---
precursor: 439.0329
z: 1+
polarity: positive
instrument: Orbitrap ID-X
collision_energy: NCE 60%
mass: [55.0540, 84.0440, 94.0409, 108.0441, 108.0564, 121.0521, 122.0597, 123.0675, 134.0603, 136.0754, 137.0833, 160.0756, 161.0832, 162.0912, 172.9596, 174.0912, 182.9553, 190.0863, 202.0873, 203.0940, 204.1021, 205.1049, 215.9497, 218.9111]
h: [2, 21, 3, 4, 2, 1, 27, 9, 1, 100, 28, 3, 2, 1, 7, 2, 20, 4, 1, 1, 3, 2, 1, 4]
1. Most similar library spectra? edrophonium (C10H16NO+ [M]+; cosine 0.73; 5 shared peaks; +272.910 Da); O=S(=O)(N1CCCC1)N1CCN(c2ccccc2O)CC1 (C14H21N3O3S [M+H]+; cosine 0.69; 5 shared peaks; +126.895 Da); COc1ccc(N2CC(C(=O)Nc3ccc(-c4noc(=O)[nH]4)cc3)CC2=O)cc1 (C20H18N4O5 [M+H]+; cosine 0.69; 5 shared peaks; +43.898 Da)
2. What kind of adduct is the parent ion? [M+H]+
3. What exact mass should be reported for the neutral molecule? 438.0249
4. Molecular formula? C18H19BrN2O4S
5. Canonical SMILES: COc1ccc(N2CC(CNS(=O)(=O)c3ccc(Br)cc3)CC2=O)cc1
